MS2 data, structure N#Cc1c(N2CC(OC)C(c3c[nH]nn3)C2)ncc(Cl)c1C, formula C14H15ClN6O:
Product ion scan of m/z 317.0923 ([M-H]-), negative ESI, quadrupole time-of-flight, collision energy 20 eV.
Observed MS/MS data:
317.0919 88 C14H14ClN6O-
285.0660 100 C13H10ClN6-
257.0594 10
249.0893 18 C13H9N6-
230.0493 18 C12H9ClN3-
221.0845 15
220.0750 3
194.0717 10 C12H8N3-
190.0173 3 C9H5ClN3-
166.0171 15 C7H5ClN3-
118.0405 4 C6H4N3-
Ion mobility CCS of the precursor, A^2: 250.2
